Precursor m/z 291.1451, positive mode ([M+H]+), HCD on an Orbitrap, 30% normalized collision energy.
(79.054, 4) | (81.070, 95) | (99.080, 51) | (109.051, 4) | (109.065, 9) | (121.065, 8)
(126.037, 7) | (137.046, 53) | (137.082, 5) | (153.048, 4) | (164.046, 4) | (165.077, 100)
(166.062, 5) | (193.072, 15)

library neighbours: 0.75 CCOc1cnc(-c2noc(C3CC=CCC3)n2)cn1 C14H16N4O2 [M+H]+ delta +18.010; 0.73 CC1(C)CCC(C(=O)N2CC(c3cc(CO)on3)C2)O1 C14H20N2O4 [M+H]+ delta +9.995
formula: C14H18N4O3
fragments: 165.077 C7H9N4O+; 137.046 C5H5N4O+; 81.070 C6H9+
smiles: CCOc1cnc(-c2noc(C3(O)CCCCC3)n2)cn1
